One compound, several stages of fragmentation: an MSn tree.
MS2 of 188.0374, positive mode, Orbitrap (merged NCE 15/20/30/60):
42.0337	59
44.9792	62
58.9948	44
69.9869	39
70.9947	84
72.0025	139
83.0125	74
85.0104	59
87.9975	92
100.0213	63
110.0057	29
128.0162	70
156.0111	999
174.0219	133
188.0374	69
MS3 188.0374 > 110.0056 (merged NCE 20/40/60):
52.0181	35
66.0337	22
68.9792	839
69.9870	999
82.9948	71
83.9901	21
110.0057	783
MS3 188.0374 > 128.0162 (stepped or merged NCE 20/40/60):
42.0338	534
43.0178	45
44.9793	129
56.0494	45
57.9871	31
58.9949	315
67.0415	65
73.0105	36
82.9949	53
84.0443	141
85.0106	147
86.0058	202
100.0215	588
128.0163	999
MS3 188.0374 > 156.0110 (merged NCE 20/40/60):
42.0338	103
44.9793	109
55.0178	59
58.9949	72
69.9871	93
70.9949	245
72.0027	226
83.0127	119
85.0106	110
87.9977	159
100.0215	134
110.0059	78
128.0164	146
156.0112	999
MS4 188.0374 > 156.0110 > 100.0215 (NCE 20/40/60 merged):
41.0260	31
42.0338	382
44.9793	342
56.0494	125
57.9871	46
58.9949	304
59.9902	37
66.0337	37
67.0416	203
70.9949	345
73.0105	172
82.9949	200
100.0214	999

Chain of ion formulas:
C7H10NO3S+ -(C2H6O3)-> C5H4NS+
C7H10NO3S+ -(C2H4O2)-> C5H6NOS+
C7H10NO3S+ -(CH4O)-> C6H6NO2S+ -(C2O2)-> C4H6NS+
1. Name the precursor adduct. [M+H]+
2. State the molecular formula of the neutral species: C7H9NO3S
3. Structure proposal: COCc1nc(C)c(C(=O)O)s1
